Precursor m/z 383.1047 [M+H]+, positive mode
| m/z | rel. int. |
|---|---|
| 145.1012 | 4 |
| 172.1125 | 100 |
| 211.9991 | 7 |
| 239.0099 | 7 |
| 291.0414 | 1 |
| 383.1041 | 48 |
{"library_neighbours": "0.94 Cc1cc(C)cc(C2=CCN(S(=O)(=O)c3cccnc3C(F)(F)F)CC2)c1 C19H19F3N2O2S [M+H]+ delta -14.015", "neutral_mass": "382.0963", "formula": "C18H17F3N2O2S", "smiles": "Cc1cccc(C2=CCN(S(=O)(=O)c3ccc(C(F)(F)F)nc3)CC2)c1", "instrument": "Bruker timsTOF Pro 2", "collision_energy": "20 eV", "ccs": "179.7"}
